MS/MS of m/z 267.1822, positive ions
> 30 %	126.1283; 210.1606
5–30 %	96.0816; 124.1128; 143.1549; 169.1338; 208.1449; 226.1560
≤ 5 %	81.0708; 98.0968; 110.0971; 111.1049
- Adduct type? [M+H]+
- Based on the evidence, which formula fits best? C13H22N4O2
- Fragment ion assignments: 226.1560 C11H20N3O2+, 126.1283 C8H16N+, 96.0816 C6H10N+
- Record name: N-(1-ethyl-4,4-dimethylpyrrolidin-3-yl)-2-(4-methyl-1,2,5-oxadiazol-3-yl)acetamide
- SMILES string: C1C(NC(=O)Cc2nonc2C)C(C)(C)CN1CC
- Instrument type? Bruker timsTOF Pro 2
- Which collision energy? 40 eV
- CCS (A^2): 163.9
